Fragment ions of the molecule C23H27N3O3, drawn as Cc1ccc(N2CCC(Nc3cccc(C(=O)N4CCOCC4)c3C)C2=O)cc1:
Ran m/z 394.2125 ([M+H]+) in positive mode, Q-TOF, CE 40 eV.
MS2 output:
m/z:
106.066; 114.056; 118.066; 120.082; 132.082; 133.053; 134.061; 144.082; 146.097; 160.077; 172.077; 174.093; 175.100; 247.145; 279.150; 307.145
abundance:
8; 21; 9; 88; 14; 9; 30; 8; 17; 34; 10; 45; 54; 53; 49; 100
CCS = 198.7
